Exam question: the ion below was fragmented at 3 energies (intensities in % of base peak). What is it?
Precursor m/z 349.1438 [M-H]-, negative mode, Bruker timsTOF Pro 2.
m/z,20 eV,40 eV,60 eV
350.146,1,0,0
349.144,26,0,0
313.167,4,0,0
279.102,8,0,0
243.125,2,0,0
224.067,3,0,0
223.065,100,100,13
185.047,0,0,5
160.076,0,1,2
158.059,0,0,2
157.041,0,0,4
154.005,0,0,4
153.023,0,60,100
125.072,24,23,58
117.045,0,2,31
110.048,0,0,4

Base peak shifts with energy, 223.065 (C11H12ClN2O-) first, then 153.023 (C7H6ClN2-) at the top of the ramp.
Assign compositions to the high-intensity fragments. 223.065 C11H12ClN2O-; 153.023 C7H6ClN2-; 125.072 C6H9N2O-; 117.045 C7H5N2-
Anyone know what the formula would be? C17H23ClN4O2
Molecular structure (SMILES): CCCC(=O)Nc1ccc(Cl)c(NCc2noc(C(C)(C)C)n2)c1
